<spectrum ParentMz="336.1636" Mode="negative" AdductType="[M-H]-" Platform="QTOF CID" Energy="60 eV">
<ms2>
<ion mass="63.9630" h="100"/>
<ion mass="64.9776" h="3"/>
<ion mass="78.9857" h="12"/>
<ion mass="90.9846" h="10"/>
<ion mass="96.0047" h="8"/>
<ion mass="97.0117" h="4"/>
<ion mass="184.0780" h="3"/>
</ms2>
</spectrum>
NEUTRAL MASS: 337.1712
FORMULA: C18H27NO3S
RDBE: 6
SMILES: O=C(NC(c1cccc(C)c1)C(C)(C)C)C1CCS(=O)(=O)CC1
